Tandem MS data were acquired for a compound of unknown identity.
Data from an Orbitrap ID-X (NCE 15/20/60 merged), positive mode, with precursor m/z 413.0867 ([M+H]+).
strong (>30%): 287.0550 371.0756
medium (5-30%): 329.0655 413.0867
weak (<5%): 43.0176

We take [M+H]+, so the intact neutral weighs 413.0867 - 1.0073 = 412.0794 Da.
Filtering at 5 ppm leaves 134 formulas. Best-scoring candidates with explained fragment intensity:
C21H16O9 0.0 ppm, 100%
C17H12F4N4O4 -0.1 ppm, 100%
C13H17F5O9 +0.4 ppm, 100%
C15H9FN10O4 +0.5 ppm, 100%
Parsimony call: C21H16O9 (0.0 ppm, RDBE 14) beats C13H17F5O9, which covers the fragments equally but needs more heteroatom kinds.
Which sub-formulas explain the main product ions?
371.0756 C19H15O8+, loss of ketene (C2H2O)
329.0655 C17H13O7+, loss of C4H4O2
Everything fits 3,7,4'-Tri-O-Acetyl Kaempferol, C21H16O9, SMILES c1(OC(C)=O)cc(O)c2c(=O)c(OC(C)=O)c(-c3ccc(OC(C)=O)cc3)oc2c1.
Natural-product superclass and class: Shikimates and Phenylpropanoids > Flavonoids
Where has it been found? Tetrapanax papyrifer
